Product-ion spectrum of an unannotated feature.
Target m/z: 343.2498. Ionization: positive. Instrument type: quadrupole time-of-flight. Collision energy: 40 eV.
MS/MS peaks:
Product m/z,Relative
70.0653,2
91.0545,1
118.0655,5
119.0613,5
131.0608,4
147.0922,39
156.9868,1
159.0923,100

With [M+H]+ as the ion type, we get M = 343.2498 - 1.0073 = 342.2425.
With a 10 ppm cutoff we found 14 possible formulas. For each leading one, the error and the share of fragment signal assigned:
C20H30N4O +1.6 ppm, 96%
C17H31FN4O2 -1.7 ppm, 2%
C18H35N2O2P -3.2 ppm, 2%
C13H27FN10 +6.1 ppm, 30%
C17H34N4OS -8.2 ppm, 2%
The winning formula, C20H30N4O, shows a +1.6 ppm deviation and RDBE 8.
Top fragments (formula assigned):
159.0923 C10H11N2+, loss of C10H20N2O
147.0922 C9H11N2+, loss of C11H20N2O
131.0608 C8H7N2+, loss of C12H24N2O
119.0613 C7H7N2+, loss of C13H24N2O
Structure: CCn1c(CNC2CCN(C(=O)C(C)(C)C)CC2)nc2ccccc21 (C20H30N4O).
